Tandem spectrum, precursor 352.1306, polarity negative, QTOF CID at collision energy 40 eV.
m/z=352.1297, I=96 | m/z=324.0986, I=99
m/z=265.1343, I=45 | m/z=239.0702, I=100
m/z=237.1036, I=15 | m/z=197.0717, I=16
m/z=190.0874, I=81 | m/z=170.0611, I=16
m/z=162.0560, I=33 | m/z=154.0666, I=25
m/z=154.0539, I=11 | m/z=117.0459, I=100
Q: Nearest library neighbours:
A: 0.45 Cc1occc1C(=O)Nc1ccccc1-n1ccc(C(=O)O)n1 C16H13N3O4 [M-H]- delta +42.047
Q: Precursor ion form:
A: [M-H]-
Q: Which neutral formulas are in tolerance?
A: C19H19N3O4 (+0.9 ppm), C12H25ClN5O3P (-1.4 ppm), C22H18F3N (-3.6 ppm), C19H20ClN5 (-8.1 ppm); 68 CHNOPSFCl formulas within 10 ppm
Q: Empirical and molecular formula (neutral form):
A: C19H19N3O4
Q: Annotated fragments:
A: 324.0986 C17H14N3O4-, 197.0717 C12H9N2O-
Q: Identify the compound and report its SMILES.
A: Cc1oc2[nH]c(=O)n(-c3ccccc3)c(=O)c2c1C(=O)NCC1CCC1
Q: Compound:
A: N-(cyclobutylmethyl)-6-methyl-2,4-dioxo-3-phenyl-1H,2H,3H,4H-furo[2,3-d]pyrimidine-5-carboxamide
